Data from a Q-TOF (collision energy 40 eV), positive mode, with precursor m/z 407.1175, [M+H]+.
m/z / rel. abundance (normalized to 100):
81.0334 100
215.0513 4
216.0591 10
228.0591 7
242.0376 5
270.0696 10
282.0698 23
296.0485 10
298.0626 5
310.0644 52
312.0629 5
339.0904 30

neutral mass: 406.1100
formula: C21H18N4O3S
smiles: c1c(-c2ccc(NC(=O)C3CC(=O)N(Cc4ccco4)C3)cc2)nc2sccn12
